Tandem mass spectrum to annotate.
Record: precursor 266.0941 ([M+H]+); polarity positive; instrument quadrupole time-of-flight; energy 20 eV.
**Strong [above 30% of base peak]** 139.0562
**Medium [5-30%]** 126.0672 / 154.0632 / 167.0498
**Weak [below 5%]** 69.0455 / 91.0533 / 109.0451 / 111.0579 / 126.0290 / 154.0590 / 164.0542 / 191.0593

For [M+H]+ the neutral molecule weighs 266.0941 - 1.0073 = 265.0868.
Taking C12H12FN3O3 from the 24 candidates at 10 ppm (+2.1 ppm error, RDBE 8).
Going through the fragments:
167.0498 C9H8FO2+, loss of C3H5N3O
139.0562 C8H8FO+, loss of C4H5N3O2
126.0290 C4H4N3O2+, loss of C8H9FO
Possible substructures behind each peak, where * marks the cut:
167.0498 *C(=O)C(C)Oc1ccc(F)cc1
139.0562 *C(C)Oc1ccc(F)cc1
126.0290 *C(=O)Nc1nonc1C
What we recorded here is 2-(4-fluorophenoxy)-N-(4-methyl-1,2,5-oxadiazol-3-yl)propanamide, with formula C12H12FN3O3 and SMILES Cc1nonc1NC(=O)C(C)Oc1ccc(F)cc1.
